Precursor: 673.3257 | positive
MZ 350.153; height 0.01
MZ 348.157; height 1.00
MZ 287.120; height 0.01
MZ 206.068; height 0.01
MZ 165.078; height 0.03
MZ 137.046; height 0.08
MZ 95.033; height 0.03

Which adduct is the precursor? [2M+Na]+. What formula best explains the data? C20H23NO3. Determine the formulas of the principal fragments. 348.157 C20H23NNaO3+. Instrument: Bruker timsTOF Pro 2. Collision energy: 60 eV. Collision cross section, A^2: 272.9.
